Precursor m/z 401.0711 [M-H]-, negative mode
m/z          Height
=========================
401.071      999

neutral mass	402.0787
formula	C21H14N4O3S
instrument	Orbitrap ID-X
collision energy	NCE 20
